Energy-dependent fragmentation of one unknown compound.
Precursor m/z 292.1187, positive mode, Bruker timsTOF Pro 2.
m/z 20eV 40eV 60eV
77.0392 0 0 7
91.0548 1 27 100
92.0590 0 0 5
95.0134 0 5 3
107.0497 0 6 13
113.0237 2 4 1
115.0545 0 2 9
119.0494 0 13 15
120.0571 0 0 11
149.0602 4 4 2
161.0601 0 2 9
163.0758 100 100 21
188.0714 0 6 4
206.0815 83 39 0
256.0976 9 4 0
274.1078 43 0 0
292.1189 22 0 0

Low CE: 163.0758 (C10H11O2+) most intense. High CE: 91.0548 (C7H7+) most intense.
Adduct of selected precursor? [M+H]+
What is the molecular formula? C15H17NO5
Structure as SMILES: O=C(O)C1(C(=O)NCCc2ccc3c(c2)OCCO3)CC1
